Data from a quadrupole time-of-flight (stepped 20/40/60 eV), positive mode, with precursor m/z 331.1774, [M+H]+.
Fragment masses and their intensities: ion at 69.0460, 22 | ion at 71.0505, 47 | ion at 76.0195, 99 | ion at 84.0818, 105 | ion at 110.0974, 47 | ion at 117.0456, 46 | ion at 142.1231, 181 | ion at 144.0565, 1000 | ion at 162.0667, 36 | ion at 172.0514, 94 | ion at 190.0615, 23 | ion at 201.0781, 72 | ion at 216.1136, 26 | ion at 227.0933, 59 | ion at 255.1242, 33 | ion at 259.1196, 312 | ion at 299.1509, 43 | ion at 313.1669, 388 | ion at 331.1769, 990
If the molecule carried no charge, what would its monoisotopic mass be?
330.1692
Give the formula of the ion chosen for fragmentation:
C17H23N4O3+
Label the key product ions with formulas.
313.1669 C17H21N4O2+; 259.1196 C13H15N4O2+; 201.0781 C10H9N4O+; 172.0514 C9H6N3O+; 144.0565 C8H6N3+; 142.1231 C8H16NO+; 84.0818 C5H10N+; 76.0195 C5H2N+
What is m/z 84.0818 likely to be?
C5H10N+
What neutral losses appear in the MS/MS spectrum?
H2O (water) to 313.1669
What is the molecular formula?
C17H22N4O3
RDBE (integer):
9
Predicted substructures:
amide, methoxy, pyridine, morpholine, pyrazole
SMILES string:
COCC1CN(C(=O)c2cc(-n3cccn3)ccn2)CC(C)(C)O1
Any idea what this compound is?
6-(methoxymethyl)-2,2-dimethyl-4-[4-(1H-pyrazol-1-yl)pyridine-2-carbonyl]morpholine
